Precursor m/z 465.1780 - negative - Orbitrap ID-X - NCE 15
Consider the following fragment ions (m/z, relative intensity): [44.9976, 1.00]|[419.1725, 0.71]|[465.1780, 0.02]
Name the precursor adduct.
[M+HCOO]-
Neutral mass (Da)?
420.1798
Annotated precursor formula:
C24H25N4O6-
Annotate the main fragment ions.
419.1725 C23H23N4O4-, 44.9976 CHO2-
Which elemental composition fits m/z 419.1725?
C23H23N4O4-
Losses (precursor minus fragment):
CH2O2 (formic acid from the adduct) to 419.1725
Formula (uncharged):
C23H24N4O4
Count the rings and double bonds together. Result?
14
functional_groups:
amide; benzene ring; piperidine
Which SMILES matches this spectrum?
Cc1ccccc1-c1noc(N2CCC(C(=O)NCc3ccc4c(c3)OCO4)CC2)n1
Can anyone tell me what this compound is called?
N-[(2H-1,3-BENZODIOXOL-5-YL)METHYL]-1-[3-(2-METHYLPHENYL)-1,2,4-OXADIAZOL-5-YL]PIPERIDINE-4-CARBOXAMIDE
